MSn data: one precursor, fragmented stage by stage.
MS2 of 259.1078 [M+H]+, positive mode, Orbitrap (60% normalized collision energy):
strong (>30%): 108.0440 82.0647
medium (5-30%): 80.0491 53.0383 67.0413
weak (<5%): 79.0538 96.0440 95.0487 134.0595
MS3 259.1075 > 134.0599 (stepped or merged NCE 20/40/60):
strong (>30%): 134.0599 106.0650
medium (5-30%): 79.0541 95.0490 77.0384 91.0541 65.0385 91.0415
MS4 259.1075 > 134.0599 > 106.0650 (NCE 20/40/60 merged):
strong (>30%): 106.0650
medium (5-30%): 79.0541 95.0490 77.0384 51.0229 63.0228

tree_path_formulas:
C14H15N2O3+ -(C6H7NO2)-> C8H8NO+ -(CO)-> C7H8N+
FORMULA: C14H14N2O3
SMILES: Cc1cc(NC(=O)c2cccn2C)ccc1C(=O)O
